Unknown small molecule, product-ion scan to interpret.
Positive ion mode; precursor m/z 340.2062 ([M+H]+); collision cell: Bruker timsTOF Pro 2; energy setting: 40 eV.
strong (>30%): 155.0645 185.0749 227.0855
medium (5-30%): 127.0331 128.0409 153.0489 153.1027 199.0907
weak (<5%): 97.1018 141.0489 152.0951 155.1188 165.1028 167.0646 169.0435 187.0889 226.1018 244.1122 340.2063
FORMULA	C17H29N3O2S
SMILES	COCCn1c(SCC(=O)NC2CCCCC2C)nc(C)c1C
